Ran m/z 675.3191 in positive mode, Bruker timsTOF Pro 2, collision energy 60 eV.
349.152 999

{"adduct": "[2M+Na]+", "formula": "C19H22N2O3", "rdbe": "10"}
